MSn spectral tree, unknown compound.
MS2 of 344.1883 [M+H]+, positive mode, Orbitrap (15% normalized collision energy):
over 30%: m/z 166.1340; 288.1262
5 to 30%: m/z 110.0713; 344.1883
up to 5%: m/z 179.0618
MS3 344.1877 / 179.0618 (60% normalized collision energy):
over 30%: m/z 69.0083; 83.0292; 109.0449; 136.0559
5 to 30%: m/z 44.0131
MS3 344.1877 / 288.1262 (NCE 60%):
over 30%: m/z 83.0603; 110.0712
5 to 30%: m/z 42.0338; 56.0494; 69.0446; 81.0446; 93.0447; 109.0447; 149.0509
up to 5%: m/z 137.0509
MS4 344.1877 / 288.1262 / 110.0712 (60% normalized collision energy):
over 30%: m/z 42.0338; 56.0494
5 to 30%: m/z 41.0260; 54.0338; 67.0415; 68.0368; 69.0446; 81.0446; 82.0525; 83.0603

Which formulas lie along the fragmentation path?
C18H23FN5O+, minus C9H15N3 gives C9H8FN2O+
C18H23FN5O+, minus C4H8 gives C14H15FN5O+, minus C9H7FN2O gives C5H8N3+
1. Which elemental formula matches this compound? C18H22FN5O
2. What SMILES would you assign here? Cc1cc(-c2noc(C(C)Nc3cnn(C(C)(C)C)c3)n2)ccc1F
